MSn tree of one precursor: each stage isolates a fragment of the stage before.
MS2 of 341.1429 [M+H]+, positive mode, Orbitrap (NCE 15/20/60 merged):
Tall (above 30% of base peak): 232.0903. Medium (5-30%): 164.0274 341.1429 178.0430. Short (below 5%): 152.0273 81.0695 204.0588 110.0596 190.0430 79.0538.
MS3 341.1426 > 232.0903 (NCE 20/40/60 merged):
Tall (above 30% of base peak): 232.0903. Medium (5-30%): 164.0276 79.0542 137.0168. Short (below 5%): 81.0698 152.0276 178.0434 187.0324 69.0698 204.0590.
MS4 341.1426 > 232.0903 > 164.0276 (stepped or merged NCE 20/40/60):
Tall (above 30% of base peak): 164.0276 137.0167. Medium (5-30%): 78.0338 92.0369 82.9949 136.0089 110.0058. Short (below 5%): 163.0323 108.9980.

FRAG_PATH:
C18H21N4OS+ -(C6H7NO)-> C12H14N3S+ -(C5H8)-> C7H6N3S+
What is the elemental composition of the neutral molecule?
C18H20N4OS
Inferred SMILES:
Cc1cnccc1OCC1CCN(c2nc3cnccc3s2)CC1
